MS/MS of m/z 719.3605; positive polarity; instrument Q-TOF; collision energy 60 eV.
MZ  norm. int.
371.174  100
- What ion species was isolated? [2M+Na]+
- Deduce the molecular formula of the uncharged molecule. C19H25FN2O3
- Write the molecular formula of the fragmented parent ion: C38H50F2N4NaO6+
- Write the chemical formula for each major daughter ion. 371.174 C19H25FN2NaO3+
